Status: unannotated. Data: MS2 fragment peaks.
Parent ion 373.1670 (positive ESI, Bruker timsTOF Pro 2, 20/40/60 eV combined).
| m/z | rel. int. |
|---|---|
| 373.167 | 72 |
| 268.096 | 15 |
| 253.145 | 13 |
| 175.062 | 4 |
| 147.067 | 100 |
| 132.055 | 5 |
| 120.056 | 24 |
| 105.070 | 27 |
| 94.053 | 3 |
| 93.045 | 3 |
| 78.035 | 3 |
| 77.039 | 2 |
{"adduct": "[M+H]+", "neutral_mass": "372.1586", "fragments": "268.096 C14H12N4O2+; 175.062 C8H7N4O+; 147.067 C7H7N4+; 132.055 C7H6N3+; 120.056 C6H6N3+; 105.070 C8H9+", "diagnostic_ions": "77.039 = phenyl", "formula": "C22H20N4O2", "name": "2-[(3-methylphenyl)methoxy]-N-({[1,2,4]triazolo[4,3-a]pyridin-3-yl}methyl)benzamide", "smiles": "c12ccccn1c(CNC(=O)c1ccccc1OCc1cccc(C)c1)nn2"}
